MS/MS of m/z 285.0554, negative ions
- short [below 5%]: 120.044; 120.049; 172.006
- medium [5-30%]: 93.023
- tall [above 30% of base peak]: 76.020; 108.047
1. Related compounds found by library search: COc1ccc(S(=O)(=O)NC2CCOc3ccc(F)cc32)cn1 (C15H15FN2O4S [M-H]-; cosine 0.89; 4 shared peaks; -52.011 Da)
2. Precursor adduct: [M-H]-
3. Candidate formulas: C11H14N2O5S (+1.2 ppm), C7H13F2N4O4P (-5.5 ppm), C15H6N6O (+8.3 ppm), C15H14N2S2 (+9.9 ppm); 54 CHNOPSFCl formulas within 10 ppm
4. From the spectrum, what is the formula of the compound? C11H14N2O5S
5. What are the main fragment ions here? 108.047 C6H6NO-; 93.023 C5H3NO-; 76.020 C5H2N-
6. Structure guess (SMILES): C=CCN(CC(=O)O)S(=O)(=O)c1ccc(OC)nc1
7. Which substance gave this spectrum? 2-[N-(prop-2-en-1-yl)-6-methoxypyridine-3-sulfonamido]acetic acid
8. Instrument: Bruker timsTOF Pro 2
9. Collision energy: 60 eV
10. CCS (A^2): 162.5
